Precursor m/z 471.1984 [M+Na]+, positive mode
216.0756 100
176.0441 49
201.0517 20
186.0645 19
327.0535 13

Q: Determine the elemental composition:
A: C24H32O8
Q: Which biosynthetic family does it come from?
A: Shikimates and Phenylpropanoids; Lignans; Neolignans
Q: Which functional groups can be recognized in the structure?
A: ketone; methoxy
Q: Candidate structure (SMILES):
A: C=CCC12C=C(OC)C(=O)C(OC)(OC)C1C1C(C=CC)=CC2(OC)C(=O)C1(OC)OC
Q: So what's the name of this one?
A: Isoasatone A
Q: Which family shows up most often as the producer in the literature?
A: Aristolochiaceae
Q: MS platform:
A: Orbitrap ID-X
Q: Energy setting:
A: 60% (normalized)
